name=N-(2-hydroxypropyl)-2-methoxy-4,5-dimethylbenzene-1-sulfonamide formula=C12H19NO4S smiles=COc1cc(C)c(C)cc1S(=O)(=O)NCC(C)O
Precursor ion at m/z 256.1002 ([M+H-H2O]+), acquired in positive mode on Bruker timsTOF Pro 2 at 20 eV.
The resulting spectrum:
199.0431,1.00 C9H11O3S+
105.0701,0.40 C8H9+
107.0859,0.31 C8H11+
151.0758,0.30
135.0802,0.21 C9H11O+
123.0811,0.05 C8H11O+
79.0551,0.04
201.0388,0.03
91.0537,0.03 C7H7+
95.0489,0.02
108.0575,0.02
201.0433,0.02
Ion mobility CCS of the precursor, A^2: 152.8
